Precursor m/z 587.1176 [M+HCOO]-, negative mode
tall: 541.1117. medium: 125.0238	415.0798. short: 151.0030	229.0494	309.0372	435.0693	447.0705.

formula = C30H22O10
fragments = 541.1117 C30H21O10-; 415.0798 C24H15O7-; 125.0238 C6H5O3-
class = Phenylpropanoids and polyketides > Flavonoids > Biflavonoids and polyflavonoids
np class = Shikimates and Phenylpropanoids; Flavonoids; Flavanones
name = Chamaejasmine
smiles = O=C1c2c(O)cc(O)cc2OC(c2ccc(O)cc2)C1C1C(=O)c2c(O)cc(O)cc2OC1c1ccc(O)cc1
reported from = Stellera chamaejasme, Wikstroemia sikokiana and others
instrument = Orbitrap ID-X
collision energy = NCE 15%
